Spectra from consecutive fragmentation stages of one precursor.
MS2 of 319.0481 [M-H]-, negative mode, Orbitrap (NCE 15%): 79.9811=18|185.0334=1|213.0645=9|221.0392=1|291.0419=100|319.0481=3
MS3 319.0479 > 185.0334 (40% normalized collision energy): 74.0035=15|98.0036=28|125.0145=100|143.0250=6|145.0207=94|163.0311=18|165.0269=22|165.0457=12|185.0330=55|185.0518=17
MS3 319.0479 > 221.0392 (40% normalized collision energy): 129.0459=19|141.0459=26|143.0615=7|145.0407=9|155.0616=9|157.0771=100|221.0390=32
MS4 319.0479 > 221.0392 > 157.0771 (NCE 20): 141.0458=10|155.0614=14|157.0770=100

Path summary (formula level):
C11H10F3N4O2S- -(CHF3N2)-> C10H9N2O2S- -(O2S)-> C10H9N2-
- Suggest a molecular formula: C11H11F3N4O2S
- Give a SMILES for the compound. NS(=O)(=O)CCc1cn(-c2ccccc2C(F)(F)F)nn1
